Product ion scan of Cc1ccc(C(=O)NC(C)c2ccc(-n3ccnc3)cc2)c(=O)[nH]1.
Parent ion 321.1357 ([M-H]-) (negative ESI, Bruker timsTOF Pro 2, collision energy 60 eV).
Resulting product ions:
- above 30% of base peak: 108.0457, 107.0381, 143.0613
- 5-30%: 66.0358, 133.0403, 79.0437, 90.0348, 259.0977, 67.0305
- below 5%: 78.0349, 91.0301, 92.0145, 118.0670, 134.0607, 93.0249
Collision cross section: 187.0
